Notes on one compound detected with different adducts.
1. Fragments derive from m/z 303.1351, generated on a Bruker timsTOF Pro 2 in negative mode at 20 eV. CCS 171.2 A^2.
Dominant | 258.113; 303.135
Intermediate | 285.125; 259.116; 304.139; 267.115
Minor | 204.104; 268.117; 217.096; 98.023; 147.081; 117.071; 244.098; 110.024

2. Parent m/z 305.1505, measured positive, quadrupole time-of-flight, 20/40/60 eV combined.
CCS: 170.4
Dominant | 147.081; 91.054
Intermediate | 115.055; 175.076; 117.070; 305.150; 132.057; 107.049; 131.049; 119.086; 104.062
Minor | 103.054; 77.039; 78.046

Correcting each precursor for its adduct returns 304.1424 from 303.1351 as [M-H]-; 304.1432 from 305.1505 as [M+H]+.
Question: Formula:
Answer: C16H20N2O4
Question: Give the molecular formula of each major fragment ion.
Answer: from the [M+H]+ precursor, 175.076 C11H11O2+, 147.081 C10H11O+, 117.070 C9H9+, 115.055 C9H7+, 91.054 C7H7+
Question: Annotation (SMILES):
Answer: COc1cccc(C2(C(=O)N3CCC(O)(C(N)=O)C3)CC2)c1
